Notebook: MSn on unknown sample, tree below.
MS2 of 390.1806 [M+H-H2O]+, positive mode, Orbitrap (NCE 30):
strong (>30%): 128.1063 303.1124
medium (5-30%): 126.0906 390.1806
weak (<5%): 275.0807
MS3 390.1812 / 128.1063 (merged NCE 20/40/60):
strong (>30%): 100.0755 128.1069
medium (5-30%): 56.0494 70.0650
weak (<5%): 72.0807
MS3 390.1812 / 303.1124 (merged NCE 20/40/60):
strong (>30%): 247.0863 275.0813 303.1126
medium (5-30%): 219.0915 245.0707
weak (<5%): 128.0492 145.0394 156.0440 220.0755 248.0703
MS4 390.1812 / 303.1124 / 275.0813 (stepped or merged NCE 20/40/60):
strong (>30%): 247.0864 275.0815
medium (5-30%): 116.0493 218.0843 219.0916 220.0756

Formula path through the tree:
C23H24N3O3+, minus C16H10N2O2 gives C7H14NO+
C23H24N3O3+, minus C4H9NO gives C19H15N2O2+, minus C2H4 gives C17H11N2O2+
1. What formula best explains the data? C23H25N3O4
2. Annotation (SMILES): O=C(Nc1ccccc1C(=O)NCCCN1CCOCC1)c1cc2ccccc2o1
